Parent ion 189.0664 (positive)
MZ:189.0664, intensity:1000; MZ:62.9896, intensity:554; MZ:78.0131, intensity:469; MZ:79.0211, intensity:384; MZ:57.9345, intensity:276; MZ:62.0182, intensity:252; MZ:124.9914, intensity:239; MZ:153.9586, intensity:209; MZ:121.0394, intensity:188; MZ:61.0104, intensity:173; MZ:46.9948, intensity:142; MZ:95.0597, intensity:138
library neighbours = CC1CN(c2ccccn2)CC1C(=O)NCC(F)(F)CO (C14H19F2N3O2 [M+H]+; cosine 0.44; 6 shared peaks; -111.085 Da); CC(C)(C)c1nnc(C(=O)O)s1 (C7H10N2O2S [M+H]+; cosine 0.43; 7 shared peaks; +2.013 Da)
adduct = [M+H-H2O]+
formula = C10H10N2O3
fragments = 121.0394 C6H5N2O+; 95.0597 C5H7N2+
smiles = c1(NC(=O)C2CC2C(=O)O)ccncc1
instrument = Orbitrap ID-X
collision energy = merged NCE 20/30/60
